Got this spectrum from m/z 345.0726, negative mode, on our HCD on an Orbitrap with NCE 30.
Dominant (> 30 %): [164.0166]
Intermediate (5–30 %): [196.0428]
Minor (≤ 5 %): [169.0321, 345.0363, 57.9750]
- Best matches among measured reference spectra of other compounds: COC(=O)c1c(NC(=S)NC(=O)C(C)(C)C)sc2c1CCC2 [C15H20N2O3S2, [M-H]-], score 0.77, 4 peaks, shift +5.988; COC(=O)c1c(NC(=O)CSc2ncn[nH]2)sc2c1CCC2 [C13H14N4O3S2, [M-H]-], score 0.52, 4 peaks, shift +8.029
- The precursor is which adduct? [M-H]-
- Candidate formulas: C11H21Cl2FN4OS (+0.5 ppm), C7H11ClF4N10 (+1.7 ppm), C17H18N2O2S2 (-3.2 ppm), C10H20Cl2N4O5 (-3.5 ppm); 54 CHNOPSFCl formulas within 5 ppm
- Composition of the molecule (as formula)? C17H18N2O2S2
- Structural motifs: ester; methoxy; benzene ring; thiophene
- Annotation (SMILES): COC(=O)c1c(NC(=S)NCc2ccccc2)sc2c1CCC2
